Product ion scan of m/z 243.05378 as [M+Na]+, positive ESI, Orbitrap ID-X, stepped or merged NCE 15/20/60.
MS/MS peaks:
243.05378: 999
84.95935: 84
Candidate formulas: C11H9FN2O2 (-1.1 ppm), C12H13O2P (-3.4 ppm), C14H8N2O (+4.1 ppm), C13H13ClO (-4.2 ppm); 6 CHNOPSFCl formulas within 5 ppm. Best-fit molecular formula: C11H9FN2O2.
